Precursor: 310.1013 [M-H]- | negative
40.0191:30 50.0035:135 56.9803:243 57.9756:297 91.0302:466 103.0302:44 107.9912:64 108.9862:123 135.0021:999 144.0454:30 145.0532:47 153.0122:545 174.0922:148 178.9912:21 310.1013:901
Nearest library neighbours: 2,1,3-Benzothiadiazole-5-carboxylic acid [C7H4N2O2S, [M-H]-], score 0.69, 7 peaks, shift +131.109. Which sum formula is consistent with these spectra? C17H17N3OS. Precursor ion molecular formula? C17H16N3OS-. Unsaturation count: 11. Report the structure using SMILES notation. CCC(C)c1ccccc1NC(=O)c1ccc2nsnc2c1. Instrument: Orbitrap ID-X, MSn scans merged into one pseudo-MS2. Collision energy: stepped or merged NCE 20/40/45/60.
